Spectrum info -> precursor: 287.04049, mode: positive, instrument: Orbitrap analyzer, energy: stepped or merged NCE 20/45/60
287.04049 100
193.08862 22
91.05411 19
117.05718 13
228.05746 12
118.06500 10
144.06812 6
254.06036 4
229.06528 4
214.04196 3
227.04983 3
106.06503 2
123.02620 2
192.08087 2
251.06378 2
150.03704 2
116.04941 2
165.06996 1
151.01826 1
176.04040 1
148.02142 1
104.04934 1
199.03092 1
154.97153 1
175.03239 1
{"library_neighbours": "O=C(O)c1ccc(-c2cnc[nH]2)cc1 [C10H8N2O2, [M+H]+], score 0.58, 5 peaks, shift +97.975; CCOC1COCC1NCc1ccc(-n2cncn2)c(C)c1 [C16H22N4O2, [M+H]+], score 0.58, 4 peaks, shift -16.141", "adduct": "[M+H]+", "candidate_formulas": "C15H11ClN2S (+0.2 ppm), C8H10F3N2O4P (+0.6 ppm), C14H13Cl2FO (+1.6 ppm), C11H10O9 (+2.6 ppm), C11H9F2N2O3P (+4.6 ppm); 24 CHNOPSFCl formulas within 5 ppm", "formula": "C15H11ClN2S", "smiles": "S=c1[nH]cc(-c2ccccc2)n1-c1cccc(Cl)c1"}
